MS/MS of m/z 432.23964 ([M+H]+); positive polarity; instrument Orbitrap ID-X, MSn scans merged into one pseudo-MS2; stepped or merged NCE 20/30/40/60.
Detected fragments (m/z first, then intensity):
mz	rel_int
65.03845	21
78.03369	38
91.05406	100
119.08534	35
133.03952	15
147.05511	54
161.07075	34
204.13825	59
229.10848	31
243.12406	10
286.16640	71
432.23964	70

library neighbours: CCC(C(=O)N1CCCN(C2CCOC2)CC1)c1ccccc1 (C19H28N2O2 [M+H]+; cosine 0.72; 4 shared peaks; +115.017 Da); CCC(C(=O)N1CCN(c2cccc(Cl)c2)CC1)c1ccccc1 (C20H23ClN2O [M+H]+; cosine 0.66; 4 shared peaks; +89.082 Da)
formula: C25H29N5O2
precursor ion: C25H30N5O2+
diagnostic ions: 91.05406 = benzyl/tropylium
groups: amide; benzene ring; pyridine
smiles: CCC(C(=O)N1CCCN(c2ncccc2-c2nc(C3CC3)no2)CC1)c1ccccc1
name: 1-{4-[3-(3-CYCLOPROPYL-1,2,4-OXADIAZOL-5-YL)PYRIDIN-2-YL]-1,4-DIAZEPAN-1-YL}-2-PHENYLBUTAN-1-ONE
